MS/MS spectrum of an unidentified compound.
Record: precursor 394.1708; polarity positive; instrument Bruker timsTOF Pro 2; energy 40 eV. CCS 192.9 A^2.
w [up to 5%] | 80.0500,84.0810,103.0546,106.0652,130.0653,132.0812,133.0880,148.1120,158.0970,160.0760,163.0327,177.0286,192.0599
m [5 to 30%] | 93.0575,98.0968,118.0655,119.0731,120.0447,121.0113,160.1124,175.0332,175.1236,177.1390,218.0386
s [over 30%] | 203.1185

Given [M+H]+, one obtains M = 394.1708 - 1.0073 = 393.1635 Da.
102 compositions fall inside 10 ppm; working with C21H23N5OS (+3.0 ppm; RDBE 13).
Assigned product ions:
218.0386 C10H8N3OS+, loss of C11H16N2
203.1185 C12H15N2O+, loss of C9H9N3S
177.1390 C11H17N2+, loss of C10H7N3OS
175.1236 C11H15N2+, loss of C10H9N3OS
175.0332 C9H7N2S+, loss of C12H17N3O
120.0447 C7H6NO+, loss of C14H18N4S
119.0731 C8H9N+, loss of C13H15N4OS
118.0655 C8H8N+, loss of C13H16N4OS
98.0968 C6H12N+, loss of C15H12N4OS
Taken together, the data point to O=C(NCc1nnc(-c2ccccc2)s1)N1CCCCCC1c1ccncc1 (C21H23N5OS).
